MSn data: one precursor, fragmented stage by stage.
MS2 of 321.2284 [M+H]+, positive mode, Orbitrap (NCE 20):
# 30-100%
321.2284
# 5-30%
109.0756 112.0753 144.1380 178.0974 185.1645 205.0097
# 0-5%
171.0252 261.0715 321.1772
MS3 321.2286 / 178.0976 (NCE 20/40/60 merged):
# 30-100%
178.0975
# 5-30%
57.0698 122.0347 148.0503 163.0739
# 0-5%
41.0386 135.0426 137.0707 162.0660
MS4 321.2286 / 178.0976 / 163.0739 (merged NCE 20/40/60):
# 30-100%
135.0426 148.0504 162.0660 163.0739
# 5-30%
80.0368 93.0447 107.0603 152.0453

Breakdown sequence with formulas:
C17H29N4O2+, minus C8H17NO gives C9H12N3O+, minus CH3 gives C8H9N3O+
Empirical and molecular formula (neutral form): C17H28N4O2
SMILES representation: Cc1[nH]nc(C)c1CC(=O)N1CCC(C(=O)NCC(C)C)CC1
